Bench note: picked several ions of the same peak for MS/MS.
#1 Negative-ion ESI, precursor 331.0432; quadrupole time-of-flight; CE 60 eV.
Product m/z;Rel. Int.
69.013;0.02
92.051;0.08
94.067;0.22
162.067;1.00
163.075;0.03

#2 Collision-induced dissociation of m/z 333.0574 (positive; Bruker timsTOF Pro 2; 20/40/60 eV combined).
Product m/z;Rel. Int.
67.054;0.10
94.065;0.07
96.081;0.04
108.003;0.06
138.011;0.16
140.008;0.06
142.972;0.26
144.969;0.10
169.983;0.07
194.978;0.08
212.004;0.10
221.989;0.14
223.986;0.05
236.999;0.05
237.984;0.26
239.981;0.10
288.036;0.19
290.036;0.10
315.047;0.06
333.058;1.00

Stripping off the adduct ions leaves 332.0505 from 331.0432 as [M-H]-; 332.0501 from 333.0574 as [M+H]+.
1. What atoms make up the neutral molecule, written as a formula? C15H13ClN4OS
2. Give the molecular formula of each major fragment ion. from the [M+H]+ precursor, 288.036 C14H11ClN3S+, 237.984 C9H5ClN3OS+, 221.989 C9H5ClN3S+, 212.004 C8H7ClN3S+, 67.054 C5H7+
3. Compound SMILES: N#CC1(C(=O)Nc2nsc(-c3ccccc3Cl)n2)CCCC1
